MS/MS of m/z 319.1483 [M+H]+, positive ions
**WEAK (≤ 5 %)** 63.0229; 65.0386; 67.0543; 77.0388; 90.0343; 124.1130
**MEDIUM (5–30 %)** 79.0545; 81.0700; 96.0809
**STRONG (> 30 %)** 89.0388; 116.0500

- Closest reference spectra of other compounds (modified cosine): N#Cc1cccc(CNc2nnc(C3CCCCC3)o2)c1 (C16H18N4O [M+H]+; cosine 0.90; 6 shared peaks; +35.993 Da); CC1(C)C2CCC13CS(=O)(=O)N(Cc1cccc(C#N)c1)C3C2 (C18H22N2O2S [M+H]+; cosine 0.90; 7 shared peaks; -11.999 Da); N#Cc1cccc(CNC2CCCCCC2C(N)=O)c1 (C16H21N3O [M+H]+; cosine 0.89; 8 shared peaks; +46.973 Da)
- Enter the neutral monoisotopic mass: 318.1402
- Empirical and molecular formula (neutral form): C17H22N2O2S
- Which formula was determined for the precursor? C17H23N2O2S+
- Structural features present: nitrile, sulfonamide, benzene ring, pyrrolidine
- What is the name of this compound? 4-methyl-3-[(2-methyl-octahydro-1H-indol-1-yl)sulfonyl]benzonitrile
- Which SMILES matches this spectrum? Cc1ccc(C#N)cc1S(=O)(=O)N1C(C)CC2CCCCC21
- Instrument: Bruker timsTOF Pro 2
- Collision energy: 60 eV
- CCS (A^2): 171.2
